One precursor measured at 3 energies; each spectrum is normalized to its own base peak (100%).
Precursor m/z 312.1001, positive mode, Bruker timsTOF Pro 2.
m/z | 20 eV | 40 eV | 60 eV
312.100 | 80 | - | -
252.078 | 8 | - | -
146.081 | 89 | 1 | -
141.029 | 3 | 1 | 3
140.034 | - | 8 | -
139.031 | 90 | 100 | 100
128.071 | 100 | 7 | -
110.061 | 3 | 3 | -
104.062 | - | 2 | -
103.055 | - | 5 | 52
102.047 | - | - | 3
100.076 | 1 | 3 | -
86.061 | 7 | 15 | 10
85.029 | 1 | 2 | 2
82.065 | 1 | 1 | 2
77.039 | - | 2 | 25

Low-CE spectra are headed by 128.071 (C6H10NO2+); high-CE spectra are headed by 139.031 (C8H8Cl+).
1. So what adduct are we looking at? [M+H]+
2. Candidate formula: C15H18ClNO4
3. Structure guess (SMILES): Cc1cccc(Cl)c1CC(=O)N1CCOC(CC(=O)O)C1
